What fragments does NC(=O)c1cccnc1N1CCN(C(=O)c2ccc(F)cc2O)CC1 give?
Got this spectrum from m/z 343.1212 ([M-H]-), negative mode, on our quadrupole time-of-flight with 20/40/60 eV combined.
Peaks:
111.025 195 C6H4FO-
155.015 42
162.067 78 C8H8N3O-
180.047 333 C9H7FNO2-
187.099 79 C10H11N4-
205.110 75 C10H13N4O-
300.116 59 C16H15FN3O2-
343.121 999 C17H16FN4O3-
CCS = 176.3
